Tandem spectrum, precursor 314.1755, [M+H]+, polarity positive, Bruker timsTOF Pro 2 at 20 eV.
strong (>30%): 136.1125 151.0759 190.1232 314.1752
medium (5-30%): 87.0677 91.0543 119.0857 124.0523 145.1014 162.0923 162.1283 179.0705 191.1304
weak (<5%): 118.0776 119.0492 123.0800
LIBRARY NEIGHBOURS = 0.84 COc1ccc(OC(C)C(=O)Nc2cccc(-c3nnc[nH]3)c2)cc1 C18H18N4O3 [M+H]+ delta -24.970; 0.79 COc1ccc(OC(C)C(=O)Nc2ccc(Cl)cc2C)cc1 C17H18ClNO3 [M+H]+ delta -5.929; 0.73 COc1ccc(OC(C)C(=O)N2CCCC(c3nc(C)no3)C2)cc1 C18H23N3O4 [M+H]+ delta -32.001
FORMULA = C19H23NO3
GROUPS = amide, methoxy, benzene ring
SMILES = O(C)c1ccc(OC(C)C(=O)NCCCc2ccccc2)cc1
